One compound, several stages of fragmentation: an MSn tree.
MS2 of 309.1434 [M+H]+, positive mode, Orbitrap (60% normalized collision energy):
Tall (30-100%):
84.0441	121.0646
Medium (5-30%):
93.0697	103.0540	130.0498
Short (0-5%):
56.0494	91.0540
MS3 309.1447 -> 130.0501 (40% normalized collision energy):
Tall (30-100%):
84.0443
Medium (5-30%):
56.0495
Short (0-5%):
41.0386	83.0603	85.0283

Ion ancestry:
C15H21N2O5+ -(C10H13NO2)-> C5H8NO3+
FORMULA	C15H20N2O5
SMILES	CC(=O)NC(CCC(=O)O)C(=O)NCCc1ccc(O)cc1
